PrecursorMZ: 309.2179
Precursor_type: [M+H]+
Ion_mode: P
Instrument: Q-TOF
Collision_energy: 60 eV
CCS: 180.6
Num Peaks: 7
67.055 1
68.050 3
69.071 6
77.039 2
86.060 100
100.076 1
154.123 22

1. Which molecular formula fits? C17H28N2O3
2. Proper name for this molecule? 4-(cyclobutylmethyl)-N-{6-oxaspiro[2.5]octan-1-yl}morpholine-3-carboxamide
3. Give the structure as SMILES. O=C(NC1CC12CCOCC2)C1COCCN1CC1CCC1
